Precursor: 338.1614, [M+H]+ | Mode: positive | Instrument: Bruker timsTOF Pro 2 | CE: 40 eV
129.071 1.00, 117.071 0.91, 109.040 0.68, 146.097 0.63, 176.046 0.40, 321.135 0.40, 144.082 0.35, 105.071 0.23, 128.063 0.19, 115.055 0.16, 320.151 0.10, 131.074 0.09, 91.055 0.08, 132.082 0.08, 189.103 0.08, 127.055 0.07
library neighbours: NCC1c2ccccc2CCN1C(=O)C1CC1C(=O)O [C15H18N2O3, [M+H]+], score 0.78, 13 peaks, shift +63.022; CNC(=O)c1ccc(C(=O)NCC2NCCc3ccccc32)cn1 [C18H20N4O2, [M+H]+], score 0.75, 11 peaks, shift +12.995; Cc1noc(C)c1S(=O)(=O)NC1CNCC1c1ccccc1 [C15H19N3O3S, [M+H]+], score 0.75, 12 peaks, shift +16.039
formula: C18H19N5O2
smiles: Cn1ccc(-c2cc(C(=O)NCC3Cc4ccccc4CN3)no2)n1
